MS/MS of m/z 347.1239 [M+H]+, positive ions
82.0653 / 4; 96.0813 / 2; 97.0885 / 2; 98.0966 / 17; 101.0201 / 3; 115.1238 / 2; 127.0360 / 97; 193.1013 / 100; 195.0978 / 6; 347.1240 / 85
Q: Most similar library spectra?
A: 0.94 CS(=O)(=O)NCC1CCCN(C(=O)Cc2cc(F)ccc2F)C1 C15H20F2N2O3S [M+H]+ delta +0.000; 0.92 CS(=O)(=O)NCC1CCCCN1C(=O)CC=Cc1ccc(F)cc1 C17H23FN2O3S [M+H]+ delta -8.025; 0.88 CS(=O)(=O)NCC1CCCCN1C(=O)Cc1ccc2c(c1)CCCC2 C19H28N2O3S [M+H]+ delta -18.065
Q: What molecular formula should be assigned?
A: C15H20F2N2O3S
Q: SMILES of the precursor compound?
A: CS(=O)(=O)NCC1CCCN(C(=O)Cc2c(F)cccc2F)C1
Q: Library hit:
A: N-({1-[2-(2,6-difluorophenyl)acetyl]piperidin-3-yl}methyl)methanesulfonamide
Q: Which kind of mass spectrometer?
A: Bruker timsTOF Pro 2
Q: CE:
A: 20/40/60 eV combined
Q: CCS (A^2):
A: 171.4
